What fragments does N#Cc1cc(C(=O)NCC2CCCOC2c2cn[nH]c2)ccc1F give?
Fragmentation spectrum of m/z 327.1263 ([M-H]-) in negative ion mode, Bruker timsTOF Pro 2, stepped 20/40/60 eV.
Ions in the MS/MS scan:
100.019 3 <C7H2N->
105.046 2 <C6H5N2->
106.054 22 <C6H6N2->
120.025 3 <C7H3FN->
121.077 2 <C7H9N2->
133.077 4 <C8H9N2->
151.088 100 <C8H11N2O->
163.031 33 <C8H4FN2O->
327.127 28 <C17H16FN4O2->
